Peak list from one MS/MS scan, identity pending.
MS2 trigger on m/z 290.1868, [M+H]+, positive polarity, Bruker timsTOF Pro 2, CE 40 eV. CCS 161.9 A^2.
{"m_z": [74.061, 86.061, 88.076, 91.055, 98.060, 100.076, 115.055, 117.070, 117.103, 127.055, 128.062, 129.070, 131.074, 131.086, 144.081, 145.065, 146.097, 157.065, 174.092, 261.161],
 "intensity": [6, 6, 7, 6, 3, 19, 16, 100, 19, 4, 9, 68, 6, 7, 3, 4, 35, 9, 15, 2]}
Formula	C16H23N3O2
Smiles	NCC1CN(C(=O)Cc2cccc3c2CCNC3)CCO1
Name	1-[2-(aminomethyl)morpholin-4-yl]-2-(1,2,3,4-tetrahydroisoquinolin-5-yl)ethan-1-one
